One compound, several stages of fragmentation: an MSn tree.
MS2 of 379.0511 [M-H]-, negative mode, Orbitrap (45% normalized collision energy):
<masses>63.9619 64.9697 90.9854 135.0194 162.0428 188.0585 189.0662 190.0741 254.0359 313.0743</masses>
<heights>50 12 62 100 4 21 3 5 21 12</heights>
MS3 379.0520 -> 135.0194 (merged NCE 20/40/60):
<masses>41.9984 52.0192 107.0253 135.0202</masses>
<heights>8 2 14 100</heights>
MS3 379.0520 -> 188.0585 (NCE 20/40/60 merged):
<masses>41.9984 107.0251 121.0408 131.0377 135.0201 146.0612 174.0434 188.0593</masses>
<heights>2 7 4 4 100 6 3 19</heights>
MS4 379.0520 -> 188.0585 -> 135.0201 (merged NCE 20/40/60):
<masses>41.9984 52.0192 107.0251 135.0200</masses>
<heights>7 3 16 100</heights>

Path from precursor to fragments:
C17H16ClN2O4S- -(C11H13ClO2S)-> C6H3N2O2-
C17H16ClN2O4S- -(C7H8ClO2S)-> C10H8N2O2- -(C4H5)-> C6H3N2O2-
Based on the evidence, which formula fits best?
C17H17ClN2O4S
Structure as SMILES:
O=C(Nc1ccc(=O)n(Cc2ccccc2Cl)c1)C1CCS(=O)(=O)C1
